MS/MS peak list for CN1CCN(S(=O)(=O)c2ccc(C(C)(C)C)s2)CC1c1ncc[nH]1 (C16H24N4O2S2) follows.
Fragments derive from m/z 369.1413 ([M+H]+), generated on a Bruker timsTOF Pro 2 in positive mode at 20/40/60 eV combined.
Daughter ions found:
BIG PEAKS: 69.0450 / 97.0766 / 301.1041 / 369.1417 | MID-SIZE PEAKS: 82.0529 / 98.0841 | SMALL PEAKS: 96.0688 / 122.0717 / 303.1007
